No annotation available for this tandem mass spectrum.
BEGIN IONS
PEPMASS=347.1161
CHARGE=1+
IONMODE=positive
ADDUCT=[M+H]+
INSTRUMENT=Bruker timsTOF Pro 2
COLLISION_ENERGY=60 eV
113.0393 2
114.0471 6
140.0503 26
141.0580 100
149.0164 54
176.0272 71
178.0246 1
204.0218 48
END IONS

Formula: C18H19ClN2O3
Smiles: Cc1ccc2cc(Cl)cc(C(=O)N3CCCCC3CC(=O)O)c2n1
